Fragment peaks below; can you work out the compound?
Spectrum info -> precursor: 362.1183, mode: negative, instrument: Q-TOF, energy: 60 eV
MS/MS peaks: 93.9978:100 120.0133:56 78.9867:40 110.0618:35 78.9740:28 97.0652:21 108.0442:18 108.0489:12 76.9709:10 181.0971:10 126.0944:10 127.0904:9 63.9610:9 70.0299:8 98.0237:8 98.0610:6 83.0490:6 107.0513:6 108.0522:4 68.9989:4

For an [M-H]- ion, the uncharged species has mass 362.1183 + 1.0073 = 363.1256 Da.
Of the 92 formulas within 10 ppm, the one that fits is C17H21N3O4S (+0.8 ppm, RDBE 9).
Consistent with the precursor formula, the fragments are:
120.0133 C3H6NO2S-, loss of C14H14N2O2
110.0618 C6H8NO-, loss of C11H12N2O3S
108.0442 C6H6NO-, loss of C11H14N2O3S
97.0652 C6H9O-, loss of C11H11N3O3S
93.9978 CH4NO2S-, loss of C16H16N2O2
78.9867 CH3O2S-, loss of C16H17N3O2
78.9740 HNO2S-, loss of C17H19N2O2
Verdict: CS(=O)(=O)N1CCCC(C(=O)NCc2cc(-c3ccccc3)no2)C1 (formula C17H21N3O4S).
